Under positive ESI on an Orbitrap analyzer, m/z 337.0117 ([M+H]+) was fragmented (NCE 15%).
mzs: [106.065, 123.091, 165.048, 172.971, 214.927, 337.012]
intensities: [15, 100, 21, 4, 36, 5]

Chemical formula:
C13H13BrN4S
Compound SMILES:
SC(=NCCc1ccccn1)Nc1ccc(Br)cn1
